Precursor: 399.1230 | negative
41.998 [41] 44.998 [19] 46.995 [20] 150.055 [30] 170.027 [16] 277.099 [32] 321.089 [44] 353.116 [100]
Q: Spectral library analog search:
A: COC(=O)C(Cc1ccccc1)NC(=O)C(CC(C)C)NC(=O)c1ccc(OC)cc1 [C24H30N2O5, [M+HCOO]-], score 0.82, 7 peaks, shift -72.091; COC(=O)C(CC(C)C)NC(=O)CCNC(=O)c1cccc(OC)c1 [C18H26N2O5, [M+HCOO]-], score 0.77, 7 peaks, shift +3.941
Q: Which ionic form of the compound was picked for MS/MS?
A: [M+HCOO]-
Q: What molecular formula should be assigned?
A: C16H22N2O5S
Q: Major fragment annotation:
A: 46.995 CH3S-, 44.998 CHO2-, 41.998 CNO-
Q: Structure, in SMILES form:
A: COC(=O)C(CCSC)NC(=O)CNC(=O)c1ccc(OC)cc1
Q: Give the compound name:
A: methyl N-((4-methoxyphenyl)carbonyl)glycylmethioninate
Q: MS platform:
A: Orbitrap ID-X
Q: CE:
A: merged NCE 15/20/60
